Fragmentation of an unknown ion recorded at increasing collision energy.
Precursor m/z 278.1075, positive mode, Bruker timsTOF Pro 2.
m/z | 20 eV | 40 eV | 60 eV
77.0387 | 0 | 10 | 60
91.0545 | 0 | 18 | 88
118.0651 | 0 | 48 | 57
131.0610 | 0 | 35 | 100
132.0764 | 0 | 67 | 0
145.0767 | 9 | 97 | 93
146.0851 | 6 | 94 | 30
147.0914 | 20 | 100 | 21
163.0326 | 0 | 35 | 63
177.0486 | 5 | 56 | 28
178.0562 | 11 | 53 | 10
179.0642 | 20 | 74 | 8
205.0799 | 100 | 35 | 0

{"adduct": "[M+H]+", "fragments": "91.0545 C7H7+, 77.0387 C6H5+", "formula": "C12H15N5OS", "smiles": "Cc1cccc(C)c1-n1nnnc1SC(C)C(N)=O"}
